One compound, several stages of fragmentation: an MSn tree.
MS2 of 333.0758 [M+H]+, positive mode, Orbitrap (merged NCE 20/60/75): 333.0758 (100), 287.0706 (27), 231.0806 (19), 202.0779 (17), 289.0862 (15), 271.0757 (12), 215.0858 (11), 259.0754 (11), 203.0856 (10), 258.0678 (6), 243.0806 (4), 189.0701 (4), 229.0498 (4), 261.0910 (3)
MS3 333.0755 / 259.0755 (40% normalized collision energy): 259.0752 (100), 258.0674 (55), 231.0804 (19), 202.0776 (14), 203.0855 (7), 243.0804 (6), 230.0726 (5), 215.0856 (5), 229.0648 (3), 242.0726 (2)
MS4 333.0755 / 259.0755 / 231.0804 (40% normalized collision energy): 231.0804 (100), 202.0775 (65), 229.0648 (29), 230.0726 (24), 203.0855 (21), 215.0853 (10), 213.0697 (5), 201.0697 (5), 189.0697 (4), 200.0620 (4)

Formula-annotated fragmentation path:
C20H13O5+, minus C2H2O3 gives C18H11O2+, minus CO gives C17H11O+
1. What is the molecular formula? C20H12O5
2. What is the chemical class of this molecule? Organoheterocyclic compounds > Benzopyrans > 1-benzopyrans
3. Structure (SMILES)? O=C1OC2(c3ccc(O)cc3Oc3cc(O)ccc32)c2ccccc21
4. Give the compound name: fluorescein
